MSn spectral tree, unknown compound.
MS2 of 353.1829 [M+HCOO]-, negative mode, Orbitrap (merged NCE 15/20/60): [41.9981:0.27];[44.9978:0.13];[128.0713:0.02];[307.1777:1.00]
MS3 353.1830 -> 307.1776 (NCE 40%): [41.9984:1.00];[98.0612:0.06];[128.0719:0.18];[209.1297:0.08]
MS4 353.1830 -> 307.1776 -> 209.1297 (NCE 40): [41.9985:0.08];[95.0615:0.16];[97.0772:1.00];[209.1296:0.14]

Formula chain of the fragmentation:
C16H25N4O5- -(CH2O2)-> C15H23N4O3- -(C4H6N2O)-> C11H17N2O2-
FORMULA	C15H24N4O3
SMILES	CCNC(=O)N1CCCCC1c1nnc(C2CCOCC2)o1
